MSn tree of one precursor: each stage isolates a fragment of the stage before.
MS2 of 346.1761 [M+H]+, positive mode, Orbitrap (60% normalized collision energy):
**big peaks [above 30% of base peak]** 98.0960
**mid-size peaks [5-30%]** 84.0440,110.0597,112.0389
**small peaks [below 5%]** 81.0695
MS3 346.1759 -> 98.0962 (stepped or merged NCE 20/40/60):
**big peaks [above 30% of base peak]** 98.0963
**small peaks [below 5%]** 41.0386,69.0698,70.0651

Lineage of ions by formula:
C18H24N3O4+ -(C12H12N2O4)-> C6H12N+
Chemical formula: C18H23N3O4. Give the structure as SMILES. Cc1cccnc1OCC1CCN(C(=O)CN2C(=O)CCC2=O)CC1.
